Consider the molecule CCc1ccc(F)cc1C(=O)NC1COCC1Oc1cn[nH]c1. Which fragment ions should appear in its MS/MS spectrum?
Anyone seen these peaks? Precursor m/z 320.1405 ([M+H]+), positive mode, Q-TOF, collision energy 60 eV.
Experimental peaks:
[77.0395, 44],[83.0301, 3],[95.0299, 3],[97.0455, 8],[101.0394, 2],[102.0466, 6],[103.0549, 100],[109.0455, 40]
[121.0460, 5],[123.0613, 18],[133.0459, 61],[151.0566, 28]
CCS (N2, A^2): 171.3
